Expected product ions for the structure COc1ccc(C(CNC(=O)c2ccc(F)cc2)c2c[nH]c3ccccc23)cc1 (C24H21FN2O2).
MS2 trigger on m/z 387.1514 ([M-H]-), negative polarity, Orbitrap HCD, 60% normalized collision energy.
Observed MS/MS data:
41.998	741	CNO-
116.050	71	C8H6N-
138.035	174	C10H4N-
220.076	999	C15H10NO-
